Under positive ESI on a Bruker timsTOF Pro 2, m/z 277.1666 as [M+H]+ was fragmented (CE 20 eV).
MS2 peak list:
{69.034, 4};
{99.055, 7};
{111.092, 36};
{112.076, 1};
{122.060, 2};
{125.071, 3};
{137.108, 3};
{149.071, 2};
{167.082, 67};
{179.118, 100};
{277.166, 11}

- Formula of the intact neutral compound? C14H20N4O2
- Structure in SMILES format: Cc1cc(NC(=O)CC(C)n2nc(C)c(C)c2C)no1
